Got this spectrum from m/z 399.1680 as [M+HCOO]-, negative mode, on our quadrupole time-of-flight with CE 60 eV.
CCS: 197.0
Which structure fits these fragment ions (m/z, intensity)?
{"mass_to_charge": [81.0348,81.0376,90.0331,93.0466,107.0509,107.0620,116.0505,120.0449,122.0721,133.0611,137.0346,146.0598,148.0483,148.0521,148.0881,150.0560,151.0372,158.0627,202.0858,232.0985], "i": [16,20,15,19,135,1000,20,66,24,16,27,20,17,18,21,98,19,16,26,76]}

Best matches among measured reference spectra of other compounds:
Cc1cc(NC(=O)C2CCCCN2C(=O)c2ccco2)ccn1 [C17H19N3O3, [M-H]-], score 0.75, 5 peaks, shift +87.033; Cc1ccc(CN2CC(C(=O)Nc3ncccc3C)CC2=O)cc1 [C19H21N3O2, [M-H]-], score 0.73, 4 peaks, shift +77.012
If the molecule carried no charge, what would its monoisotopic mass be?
354.1692
Which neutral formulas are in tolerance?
C14H25F3N4OS (-0.9 ppm), C19H22N4O3 (+1.7 ppm), C14H23ClN8O (+4.1 ppm), C9H20F6N8 (-4.8 ppm), C15H28ClFN2O4 (-6.7 ppm); 54 CHNOPSFCl formulas within 10 ppm
Write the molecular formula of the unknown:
C19H22N4O3
Fragment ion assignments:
232.0985 C13H14NO3-, 150.0560 C8H8NO2-, 120.0449 C7H6NO-, 107.0620 C6H7N2-, 107.0509 C7H7O-
Index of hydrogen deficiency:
11
Structure, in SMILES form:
Cc1nccc(CN2CCCC(NC(=O)c3cccc(CO)c3)C2=O)n1
